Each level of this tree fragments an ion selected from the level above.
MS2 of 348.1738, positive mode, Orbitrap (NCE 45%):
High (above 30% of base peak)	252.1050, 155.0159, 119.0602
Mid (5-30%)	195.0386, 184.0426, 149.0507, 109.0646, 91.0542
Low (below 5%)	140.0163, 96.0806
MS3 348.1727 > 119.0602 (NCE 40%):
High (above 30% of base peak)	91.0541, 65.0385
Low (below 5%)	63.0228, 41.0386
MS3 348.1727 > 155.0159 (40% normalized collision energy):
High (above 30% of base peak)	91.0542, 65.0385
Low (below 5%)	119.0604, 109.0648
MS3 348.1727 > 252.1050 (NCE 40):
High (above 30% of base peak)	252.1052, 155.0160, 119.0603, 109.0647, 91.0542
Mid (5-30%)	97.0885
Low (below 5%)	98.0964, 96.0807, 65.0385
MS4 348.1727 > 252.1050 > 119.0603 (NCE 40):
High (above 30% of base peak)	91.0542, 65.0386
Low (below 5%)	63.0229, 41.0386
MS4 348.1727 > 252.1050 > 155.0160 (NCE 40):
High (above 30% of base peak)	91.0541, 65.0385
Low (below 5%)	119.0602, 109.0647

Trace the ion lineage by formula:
C18H26N3O2S+ -(C11H19NO2S)-> C7H7N2+
C18H26N3O2S+ -(C11H19N3)-> C7H7O2S+
C18H26N3O2S+ -(C5H8N2)-> C13H18NO2S+ -(C6H11N)-> C7H7O2S+
Which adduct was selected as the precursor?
[M+H]+
Based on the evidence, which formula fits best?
C18H25N3O2S
Any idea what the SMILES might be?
CCc1nccn1CC1CCN(S(=O)(=O)c2ccc(C)cc2)CC1
